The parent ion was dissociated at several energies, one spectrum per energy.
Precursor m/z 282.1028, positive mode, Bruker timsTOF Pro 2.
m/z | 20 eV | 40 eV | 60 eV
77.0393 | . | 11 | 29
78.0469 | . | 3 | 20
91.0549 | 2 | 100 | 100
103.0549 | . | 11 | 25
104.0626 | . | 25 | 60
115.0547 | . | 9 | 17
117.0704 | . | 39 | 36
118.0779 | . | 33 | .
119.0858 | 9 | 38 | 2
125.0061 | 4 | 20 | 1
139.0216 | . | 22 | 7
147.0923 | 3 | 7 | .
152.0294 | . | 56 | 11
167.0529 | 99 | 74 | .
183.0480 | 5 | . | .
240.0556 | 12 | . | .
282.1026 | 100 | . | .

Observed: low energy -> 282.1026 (C11H16N5O2S+) base peak; high energy -> 91.0549 (C7H7+) base peak.
ADDUCT: [M+H]+
FORMULA: C11H15N5O2S
SMILES: c1cc(S(=O)(=O)Nc2nnn(C)n2)ccc1C(C)C
NAME: N-(2-methyl-2H-1,2,3,4-tetrazol-5-yl)-4-(propan-2-yl)benzene-1-sulfonamide
